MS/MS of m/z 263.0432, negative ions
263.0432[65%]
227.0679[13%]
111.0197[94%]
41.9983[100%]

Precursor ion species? [M+Cl]-
What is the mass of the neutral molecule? 228.0746
Identify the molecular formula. C9H12N2O5
Ontology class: Pyrimidine 2-deoxyribonucleosides
Natural-product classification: Carbohydrates > Nucleosides
Name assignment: 2'-DEOXYURIDINE
Can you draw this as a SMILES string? C1(O)CC(n2ccc(=O)[nH]c2=O)OC1CO
MS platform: Orbitrap ID-X, MSn scans merged into one pseudo-MS2
CE: stepped or merged NCE 15/20/40/60
